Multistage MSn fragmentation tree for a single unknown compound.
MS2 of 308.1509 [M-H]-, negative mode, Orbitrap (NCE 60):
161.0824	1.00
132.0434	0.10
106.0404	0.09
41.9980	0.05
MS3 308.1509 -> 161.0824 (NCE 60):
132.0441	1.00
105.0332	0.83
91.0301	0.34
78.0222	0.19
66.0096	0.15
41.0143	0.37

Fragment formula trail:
C17H18N5O- -(C9H9NO)-> C8H9N4-
1. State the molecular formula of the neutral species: C17H19N5O
2. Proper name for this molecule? 3-{2-ETHYL-[1,2,4]TRIAZOLO[1,5-A]PYRIDIN-8-YL}-1-(2-PHENYLETHYL)UREA
3. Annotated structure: c1ccc(NC(=O)NCCc2ccccc2)c2nc(CC)nn12
